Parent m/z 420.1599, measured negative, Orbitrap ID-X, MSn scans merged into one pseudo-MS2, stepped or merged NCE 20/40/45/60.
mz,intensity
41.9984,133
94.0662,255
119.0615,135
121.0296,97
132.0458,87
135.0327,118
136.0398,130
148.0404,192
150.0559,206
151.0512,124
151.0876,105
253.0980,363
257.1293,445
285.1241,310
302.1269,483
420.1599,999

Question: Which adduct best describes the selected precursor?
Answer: [M-H]-
Question: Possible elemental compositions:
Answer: C20H27N3O5S (+0.1 ppm), C21H28FN3OS2 (+3.3 ppm), C25H24FNO4 (-4.2 ppm), C12H26ClF2N7O5 (+4.7 ppm); 73 CHNOPSFCl formulas within 5 ppm
Question: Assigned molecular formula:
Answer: C20H27N3O5S
Question: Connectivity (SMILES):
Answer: C1CCCN1S(=O)(=O)c1c(C)[nH]c(C(=O)NCc2cc(OC)ccc2OC)c1C
Question: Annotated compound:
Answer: N-[(2,5-DIMETHOXYPHENYL)METHYL]-3,5-DIMETHYL-4-(PYRROLIDINE-1-SULFONYL)-1H-PYRROLE-2-CARBOXAMIDE
